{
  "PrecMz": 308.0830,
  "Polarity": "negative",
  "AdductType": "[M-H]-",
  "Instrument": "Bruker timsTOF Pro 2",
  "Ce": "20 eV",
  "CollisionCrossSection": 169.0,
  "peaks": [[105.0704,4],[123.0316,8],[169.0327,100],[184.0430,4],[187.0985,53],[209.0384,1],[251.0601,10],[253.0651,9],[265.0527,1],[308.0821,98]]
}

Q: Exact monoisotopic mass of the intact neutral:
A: 309.0896
Q: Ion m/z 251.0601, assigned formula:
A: C10H11N4O2S-
Q: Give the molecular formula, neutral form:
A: C12H15N5O3S
Q: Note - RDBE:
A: 8
Q: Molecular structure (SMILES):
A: CNC(=O)c1nn[nH]c1NS(=O)(=O)c1ccc(C)cc1C
Q: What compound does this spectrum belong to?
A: 5-(2,4-dimethylbenzenesulfonamido)-N-methyl-1H-1,2,3-triazole-4-carboxamide
